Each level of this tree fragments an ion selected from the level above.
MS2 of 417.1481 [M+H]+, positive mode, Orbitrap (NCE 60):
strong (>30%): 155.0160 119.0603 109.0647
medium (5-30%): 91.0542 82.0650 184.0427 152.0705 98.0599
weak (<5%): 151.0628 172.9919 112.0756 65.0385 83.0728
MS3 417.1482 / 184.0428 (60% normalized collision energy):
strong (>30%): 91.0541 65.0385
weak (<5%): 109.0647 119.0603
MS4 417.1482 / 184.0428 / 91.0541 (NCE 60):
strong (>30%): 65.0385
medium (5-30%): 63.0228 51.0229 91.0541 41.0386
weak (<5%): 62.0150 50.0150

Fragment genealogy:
C21H25N2O5S+, minus C13H15NO3 gives C8H10NO2S+, minus CH3NO2S gives C7H7+
1. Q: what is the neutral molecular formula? C21H24N2O5S
2. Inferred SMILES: Cc1ccc(S(=O)(=O)N2CCC(C(=O)Nc3ccc4c(c3)OCCO4)CC2)cc1
